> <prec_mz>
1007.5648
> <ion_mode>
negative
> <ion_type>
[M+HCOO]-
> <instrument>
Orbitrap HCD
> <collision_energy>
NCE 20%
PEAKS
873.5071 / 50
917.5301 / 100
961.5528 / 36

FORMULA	C43H74N14O11
SMILES	CC(C)CC1NC(=O)C(Cc2ccccc2)NC(=O)C(CCN)NC(=O)C(NC(=O)C(CCN)NC(=O)C(N)C(C)O)CCNC(=O)C(C(C)O)NC(=O)C(CCN)NC(=O)C(CCN)NC1=O
NAME	PMBN
